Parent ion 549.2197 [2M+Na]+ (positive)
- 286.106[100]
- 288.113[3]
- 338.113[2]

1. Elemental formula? C14H17NO4
2. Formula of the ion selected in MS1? C28H34N2NaO8+
3. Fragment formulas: 286.106 C14H17NNaO4+
4. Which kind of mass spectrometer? Bruker timsTOF Pro 2
5. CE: 20/40 eV combined
6. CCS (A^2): 215.1
